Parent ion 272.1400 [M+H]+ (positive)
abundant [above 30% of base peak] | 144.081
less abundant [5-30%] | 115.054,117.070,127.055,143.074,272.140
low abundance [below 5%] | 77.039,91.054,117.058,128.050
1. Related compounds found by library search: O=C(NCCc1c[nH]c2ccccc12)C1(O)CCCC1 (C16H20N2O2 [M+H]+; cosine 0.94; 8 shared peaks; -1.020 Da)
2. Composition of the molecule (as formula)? C15H17N3O2
3. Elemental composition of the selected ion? C15H18N3O2+
4. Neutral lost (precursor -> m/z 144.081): C5H8N2O2
5. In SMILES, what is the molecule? c1cccc2cc(CCN3C(=O)NC(CC)C3=O)[nH]c12
6. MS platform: Bruker timsTOF Pro 2
7. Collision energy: 20/40/60 eV combined
8. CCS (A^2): 162.4
